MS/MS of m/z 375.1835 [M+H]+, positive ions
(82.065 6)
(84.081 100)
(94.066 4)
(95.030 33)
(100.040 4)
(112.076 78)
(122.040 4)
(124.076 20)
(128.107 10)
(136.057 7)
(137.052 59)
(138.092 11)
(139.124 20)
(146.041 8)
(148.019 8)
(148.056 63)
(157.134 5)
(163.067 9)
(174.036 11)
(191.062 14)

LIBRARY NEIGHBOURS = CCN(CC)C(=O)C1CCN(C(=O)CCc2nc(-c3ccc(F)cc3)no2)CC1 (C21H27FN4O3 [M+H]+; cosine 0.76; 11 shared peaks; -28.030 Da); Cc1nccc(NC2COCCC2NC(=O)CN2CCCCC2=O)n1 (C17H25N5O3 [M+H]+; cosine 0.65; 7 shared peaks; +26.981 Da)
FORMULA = C19H23FN4O3
FRAGMENTS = 137.052 C7H6FN2+; 112.076 C6H10NO+; 84.081 C5H10N+
RDBE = 10
NAME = N-ethyl-1-{3-[3-(4-fluorophenyl)-1,2,4-oxadiazol-5-yl]propanoyl}piperidine-3-carboxamide
SMILES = CCNC(=O)C1CCCN(C(=O)CCc2nc(-c3ccc(F)cc3)no2)C1
INSTRUMENT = Bruker timsTOF Pro 2
COLLISION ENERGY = 60 eV
CCS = 189.7
